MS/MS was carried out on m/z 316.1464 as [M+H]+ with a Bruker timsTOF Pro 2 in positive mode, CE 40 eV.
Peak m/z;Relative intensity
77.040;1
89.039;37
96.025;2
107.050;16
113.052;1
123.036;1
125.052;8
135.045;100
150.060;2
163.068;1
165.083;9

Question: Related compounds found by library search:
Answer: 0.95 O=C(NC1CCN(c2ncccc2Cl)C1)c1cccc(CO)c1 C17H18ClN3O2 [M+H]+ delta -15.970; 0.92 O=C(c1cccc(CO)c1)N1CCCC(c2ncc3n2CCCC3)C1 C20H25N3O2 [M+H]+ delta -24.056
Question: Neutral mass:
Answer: 315.1383
Question: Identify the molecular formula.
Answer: C17H18FN3O2
Question: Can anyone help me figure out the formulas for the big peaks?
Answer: 165.083 C9H10FN2+, 135.045 C8H7O2+, 107.050 C7H7O+
Question: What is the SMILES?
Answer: O=C(NC1CCN(c2ncccc2F)C1)c1cccc(CO)c1
